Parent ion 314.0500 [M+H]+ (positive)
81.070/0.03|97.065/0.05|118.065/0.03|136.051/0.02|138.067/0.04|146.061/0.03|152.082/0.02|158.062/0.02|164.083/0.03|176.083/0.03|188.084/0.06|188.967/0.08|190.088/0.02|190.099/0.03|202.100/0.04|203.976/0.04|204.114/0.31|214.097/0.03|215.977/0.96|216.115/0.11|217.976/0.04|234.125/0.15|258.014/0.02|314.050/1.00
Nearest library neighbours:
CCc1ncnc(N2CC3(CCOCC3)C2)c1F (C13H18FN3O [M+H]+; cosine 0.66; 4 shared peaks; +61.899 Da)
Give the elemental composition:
C12H16BrN3O2
Formula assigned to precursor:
C12H17BrN3O2+
What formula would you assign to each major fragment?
234.125 C12H16N3O2+, 215.977 C6H7BrN3O+, 204.114 C11H14N3O+
Putative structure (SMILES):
Cn1ncc(N2CCC3(CCOC3)C2)c(Br)c1=O
Putative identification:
4-bromo-2-methyl-5-{2-oxa-7-azaspiro[4.4]nonan-7-yl}-2,3-dihydropyridazin-3-one
Which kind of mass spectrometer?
Bruker timsTOF Pro 2
Energy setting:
40 eV
CCS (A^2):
158.7
